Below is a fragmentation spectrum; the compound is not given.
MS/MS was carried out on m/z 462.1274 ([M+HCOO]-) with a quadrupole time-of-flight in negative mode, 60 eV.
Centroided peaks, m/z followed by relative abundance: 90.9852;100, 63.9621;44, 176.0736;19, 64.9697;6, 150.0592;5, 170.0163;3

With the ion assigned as [M+HCOO]-, the free molecule has mass 462.1274 - 44.9982 = 417.1292.
Formula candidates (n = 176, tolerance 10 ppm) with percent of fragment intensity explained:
C19H23N5O2S2 -0.3 ppm, 100%
C18H25ClFN3O3S +0.7 ppm, 100%
C17H17F2N9S -0.9 ppm, 100%
C27H19N3S -1.8 ppm, 100%
The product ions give C18H25ClFN3O3S and C27H19N3S the same support; formula: C18H25ClFN3O3S (+0.7 ppm, RDBE 7).
Assign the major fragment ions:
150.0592 C5H12NO2S-, loss of C14H14ClFN2O3
90.9852 C2H3O2S-, loss of C17H23ClFN3O3
64.9697 HO2S-, loss of C19H25ClFN3O3
63.9621 O2S-, loss of C19H26ClFN3O3
Substructure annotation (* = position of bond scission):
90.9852 *CCS(*)(=O)=O
Verdict: CC1(C)CCN(C(=O)NC2CCN(c3ccc(Cl)c(F)c3)C2)CCS1(=O)=O (formula C18H25ClFN3O3S).
Caveat: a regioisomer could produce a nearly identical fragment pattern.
